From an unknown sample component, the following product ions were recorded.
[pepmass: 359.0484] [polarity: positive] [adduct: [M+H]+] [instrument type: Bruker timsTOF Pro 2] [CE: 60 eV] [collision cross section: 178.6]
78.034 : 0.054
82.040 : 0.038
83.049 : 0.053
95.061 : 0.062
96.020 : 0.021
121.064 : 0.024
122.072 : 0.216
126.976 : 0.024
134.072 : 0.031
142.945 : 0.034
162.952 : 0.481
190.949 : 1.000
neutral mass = 358.0400
precursor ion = C14H14Cl2FN4O2+
fragments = 162.952 C6H2Cl2F+, 142.945 C6HCl2+, 83.049 C5H7O+, 82.040 C3H4N3+, 78.034 C5H4N+
formula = C14H13Cl2FN4O2
rdbe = 9
groups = amide; benzene ring; aryl fluoride; aryl chloride
smiles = O=C(NCC1CCOC1c1ncn[nH]1)c1cc(F)c(Cl)cc1Cl
